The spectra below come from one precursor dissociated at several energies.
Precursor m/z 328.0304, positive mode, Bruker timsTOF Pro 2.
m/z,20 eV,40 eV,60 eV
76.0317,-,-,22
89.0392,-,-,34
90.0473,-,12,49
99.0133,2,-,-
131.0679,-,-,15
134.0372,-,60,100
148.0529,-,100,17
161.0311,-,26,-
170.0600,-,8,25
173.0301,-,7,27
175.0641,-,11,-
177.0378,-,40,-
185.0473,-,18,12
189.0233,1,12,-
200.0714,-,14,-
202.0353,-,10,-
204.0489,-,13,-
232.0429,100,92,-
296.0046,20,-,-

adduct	[M+H]+
fragments	296.0046 C12H10NO4S2+, 148.0529 C9H8O2+, 134.0372 C8H6O2+, 90.0473 C7H6+, 89.0392 C7H5+, 76.0317 C6H4+
formula	C13H13NO5S2
name	methyl 2-methoxy-4-[(thiophen-3-yl)sulfamoyl]benzoate
smiles	COC(=O)c1ccc(S(=O)(=O)Nc2ccsc2)cc1OC
